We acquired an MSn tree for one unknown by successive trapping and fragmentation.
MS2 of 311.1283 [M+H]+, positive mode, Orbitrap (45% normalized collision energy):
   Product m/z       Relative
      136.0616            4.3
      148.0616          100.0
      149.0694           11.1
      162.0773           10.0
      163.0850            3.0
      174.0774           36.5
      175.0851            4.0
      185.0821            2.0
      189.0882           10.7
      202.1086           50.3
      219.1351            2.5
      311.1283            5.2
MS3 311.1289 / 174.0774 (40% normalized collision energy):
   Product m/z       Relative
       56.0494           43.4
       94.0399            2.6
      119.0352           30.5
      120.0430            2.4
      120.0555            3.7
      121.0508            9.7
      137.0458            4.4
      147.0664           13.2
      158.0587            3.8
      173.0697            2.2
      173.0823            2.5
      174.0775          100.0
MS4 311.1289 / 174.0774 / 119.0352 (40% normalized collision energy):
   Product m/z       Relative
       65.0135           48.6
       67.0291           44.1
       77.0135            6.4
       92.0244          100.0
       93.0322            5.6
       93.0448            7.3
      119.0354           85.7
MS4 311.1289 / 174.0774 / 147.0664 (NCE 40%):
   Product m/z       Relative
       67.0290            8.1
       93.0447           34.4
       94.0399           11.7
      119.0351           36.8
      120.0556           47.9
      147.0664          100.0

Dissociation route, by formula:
C12H19N6O2S+, minus C4H11NO2S gives C8H8N5+, minus C3H5N gives C5H3N4+
C12H19N6O2S+, minus C4H11NO2S gives C8H8N5+, minus CHN gives C7H7N4+
What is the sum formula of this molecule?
C12H18N6O2S
Give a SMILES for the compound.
CCS(=O)(=O)NC1CCN(c2ncnc3nc[nH]c23)CC1
